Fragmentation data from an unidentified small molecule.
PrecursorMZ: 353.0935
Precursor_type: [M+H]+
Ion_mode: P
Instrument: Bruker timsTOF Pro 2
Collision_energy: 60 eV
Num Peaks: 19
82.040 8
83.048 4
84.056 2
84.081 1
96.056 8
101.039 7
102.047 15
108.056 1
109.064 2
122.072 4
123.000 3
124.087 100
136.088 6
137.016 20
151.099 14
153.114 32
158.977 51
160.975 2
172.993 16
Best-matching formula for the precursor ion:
C16H19Cl2N4O+
Elemental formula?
C16H18Cl2N4O
Structure, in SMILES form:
O=C(CCc1ccc(Cl)cc1Cl)N1CCCC(c2nnc[nH]2)C1
